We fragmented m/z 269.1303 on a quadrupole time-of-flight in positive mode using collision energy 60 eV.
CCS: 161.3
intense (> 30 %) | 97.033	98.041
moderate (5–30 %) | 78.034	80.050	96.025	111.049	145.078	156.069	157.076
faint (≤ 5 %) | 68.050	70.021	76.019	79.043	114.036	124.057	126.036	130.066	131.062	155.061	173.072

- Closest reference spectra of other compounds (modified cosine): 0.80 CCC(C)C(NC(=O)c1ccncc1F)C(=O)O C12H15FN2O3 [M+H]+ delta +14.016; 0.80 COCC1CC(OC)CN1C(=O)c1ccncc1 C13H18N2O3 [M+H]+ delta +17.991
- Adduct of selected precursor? [M+H]+
- what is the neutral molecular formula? C13H17FN2O3
- Annotate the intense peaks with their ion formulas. 157.076 C10H9N2+; 156.069 C7H9FN2O+; 98.041 C5H5FN+; 97.033 C5H4FN+; 96.025 C5H3FN+; 80.050 C5H6N+; 78.034 C5H4N+; 68.050 C4H6N+
- Degree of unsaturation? 6
- Groups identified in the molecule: amide, methoxy, pyridine, pyrrolidine, aryl fluoride
- Connectivity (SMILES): COCC1CC(OC)CN1C(=O)c1ccncc1F
- Compound: 3-fluoro-4-[(2S,4S)-4-methoxy-2-(methoxymethyl)pyrrolidine-1-carbonyl]pyridine
